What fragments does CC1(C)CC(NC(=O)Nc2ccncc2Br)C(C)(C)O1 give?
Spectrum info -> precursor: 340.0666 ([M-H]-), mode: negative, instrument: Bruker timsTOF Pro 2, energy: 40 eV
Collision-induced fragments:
170.9560	100
91.0313	27
78.9197	11
Ion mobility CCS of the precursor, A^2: 175.3
